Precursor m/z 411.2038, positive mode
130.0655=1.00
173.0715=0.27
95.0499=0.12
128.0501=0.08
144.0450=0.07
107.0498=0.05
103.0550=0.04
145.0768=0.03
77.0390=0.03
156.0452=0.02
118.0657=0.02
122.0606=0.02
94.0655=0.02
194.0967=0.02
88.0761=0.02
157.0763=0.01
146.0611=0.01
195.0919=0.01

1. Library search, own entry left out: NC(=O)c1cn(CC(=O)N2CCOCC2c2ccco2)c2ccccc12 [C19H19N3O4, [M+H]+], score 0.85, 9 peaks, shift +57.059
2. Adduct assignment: [M+H]+
3. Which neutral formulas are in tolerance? C14H28ClFN8O3 (+2.0 ppm), C14H30F4N4O3S (-2.3 ppm), C22H26N4O4 (+2.7 ppm), C12H24F6N8O (-2.9 ppm), C13H31N8O3PS (-3.0 ppm); 105 CHNOPSFCl formulas within 10 ppm
4. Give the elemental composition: C22H26N4O4
5. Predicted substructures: amide, tertiary amine, benzene ring, indole, morpholine, furan
6. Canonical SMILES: Cc1ccc(C(CNC(=O)Cn2cc(C(N)=O)c3ccccc32)N2CCOCC2)o1
7. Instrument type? Bruker timsTOF Pro 2
8. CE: 60 eV
9. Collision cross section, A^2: 191.4
